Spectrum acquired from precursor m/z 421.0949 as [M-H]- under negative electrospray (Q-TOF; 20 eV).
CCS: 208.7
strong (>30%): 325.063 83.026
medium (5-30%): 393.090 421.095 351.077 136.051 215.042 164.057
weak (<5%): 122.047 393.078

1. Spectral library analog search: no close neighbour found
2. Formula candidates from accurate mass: C18H20Cl2N6O2 (-0.7 ppm), C22H16F2N4OS (+2.1 ppm), C19H12F2N8O2 (-7.0 ppm); 253 CHNOPSFCl formulas within 10 ppm
3. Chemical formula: C18H20Cl2N6O2
4. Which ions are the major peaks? 351.077 C17H12ClN6O-; 325.063 C14H15Cl2N4O-; 215.042 C11H13Cl2-; 164.057 C6H6N5O-; 83.026 C3H3N2O-
5. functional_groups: amide; benzene ring; aryl chloride
6. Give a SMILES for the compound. CCC(CC)(NC(=O)c1cn(Cc2noc(C)n2)nn1)c1ccc(Cl)c(Cl)c1
